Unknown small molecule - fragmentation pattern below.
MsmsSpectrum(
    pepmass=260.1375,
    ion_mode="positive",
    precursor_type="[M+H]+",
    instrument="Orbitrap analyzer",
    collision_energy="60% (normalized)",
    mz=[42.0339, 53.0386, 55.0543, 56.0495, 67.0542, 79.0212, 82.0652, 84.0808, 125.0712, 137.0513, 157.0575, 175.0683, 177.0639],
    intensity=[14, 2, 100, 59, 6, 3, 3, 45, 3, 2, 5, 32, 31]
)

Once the [M+H]+ adduct is accounted for, M = 260.1375 - 1.0073 = 259.1302 Da.
Mass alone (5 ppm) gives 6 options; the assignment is C12H16F3N3, error +2.3 ppm, RDBE 5.
Here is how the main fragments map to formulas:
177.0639 C7H8F3N2+, loss of C5H9N
157.0575 C7H7F2N2+, loss of C5H10FN
84.0808 C5H10N+, loss of C7H7F3N2; tetrahydropyridinium (piperidine type)
67.0542 C5H7+, loss of C7H10F3N3
56.0495 C3H6N+, loss of C9H11F3N2
55.0543 C4H7+, loss of C8H10F3N3
42.0339 C2H4N+, loss of C10H13F3N2
Product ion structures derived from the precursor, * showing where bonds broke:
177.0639 *N(C)c1ccnc(C(F)(F)F)c1
84.0808 *C1CCNCC1
Note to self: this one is CN(c1ccnc(C(F)(F)F)c1)C1CCNCC1, C12H16F3N3.
